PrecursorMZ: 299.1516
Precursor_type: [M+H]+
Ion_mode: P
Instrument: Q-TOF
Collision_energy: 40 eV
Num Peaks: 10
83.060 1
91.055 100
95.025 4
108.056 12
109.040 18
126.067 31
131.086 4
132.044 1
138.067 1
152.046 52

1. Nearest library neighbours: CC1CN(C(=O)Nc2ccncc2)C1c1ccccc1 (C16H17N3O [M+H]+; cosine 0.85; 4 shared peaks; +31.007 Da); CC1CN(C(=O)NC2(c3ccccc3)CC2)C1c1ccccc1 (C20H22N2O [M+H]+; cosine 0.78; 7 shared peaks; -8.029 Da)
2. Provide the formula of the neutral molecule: C16H18N4O2
3. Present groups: methoxy, urea, benzene ring, pyrimidine
4. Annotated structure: c1ccccc1C1C(C)CN1C(=O)Nc1ccnc(OC)n1
